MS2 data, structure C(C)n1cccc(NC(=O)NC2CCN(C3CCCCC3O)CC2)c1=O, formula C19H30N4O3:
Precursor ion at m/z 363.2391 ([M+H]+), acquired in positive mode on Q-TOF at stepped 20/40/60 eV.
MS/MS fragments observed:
93.045 8
111.056 13
137.035 24
139.087 58
165.066 37
182.155 12
199.181 12
207.150 27
225.161 100
363.240 36
CCS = 191.7
